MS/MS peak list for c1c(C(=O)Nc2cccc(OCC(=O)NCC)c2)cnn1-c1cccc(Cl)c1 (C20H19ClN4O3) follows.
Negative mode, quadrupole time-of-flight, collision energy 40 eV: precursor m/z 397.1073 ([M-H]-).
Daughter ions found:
126.0117 43
132.0443 6 C8H6NO-
134.0249 16 C7H4NO2-
135.0925 16 C8H11N2-
150.0124 18
159.0931 8 C10H11N2-
161.0726 7 C9H9N2O-
177.0223 100 C9H6ClN2-
